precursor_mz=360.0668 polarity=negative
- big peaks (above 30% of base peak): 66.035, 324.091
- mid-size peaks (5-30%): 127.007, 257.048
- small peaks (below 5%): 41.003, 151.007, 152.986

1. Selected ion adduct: [M+Cl]-
2. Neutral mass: 325.0982
3. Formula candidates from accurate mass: C13H16ClF4N3 (+1.6 ppm), C18H16ClN3O (-2.4 ppm), C15H16FNO6 (+3.8 ppm), C12H21Cl2F4N (-4.1 ppm); 28 CHNOPSFCl formulas within 5 ppm
4. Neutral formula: C18H16ClN3O
5. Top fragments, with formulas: 324.091 C18H15ClN3O-, 257.048 C14H10ClN2O-, 127.007 C5H4ClN2-, 66.035 C4H4N-
6. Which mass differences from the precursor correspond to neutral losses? ClH (hydrogen chloride) to 324.091
7. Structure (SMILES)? O=C(CC(c1ccccc1)n1cccc1)Nc1ccc(Cl)nc1
8. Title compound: EiM08-39230
9. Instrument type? Orbitrap ID-X, MSn scans merged into one pseudo-MS2
10. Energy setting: stepped or merged NCE 15/20/40/60
